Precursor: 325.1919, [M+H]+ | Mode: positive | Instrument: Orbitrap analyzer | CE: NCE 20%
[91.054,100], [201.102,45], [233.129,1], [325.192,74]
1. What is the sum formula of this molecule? C20H24N2O2
2. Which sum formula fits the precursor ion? C20H25N2O2+
3. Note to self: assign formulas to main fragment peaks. 201.102 C12H13N2O+, 91.054 C7H7+
4. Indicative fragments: 91.054 = benzyl/tropylium
5. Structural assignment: O=C(CCC1CCCC1)Nc1ncccc1OCc1ccccc1
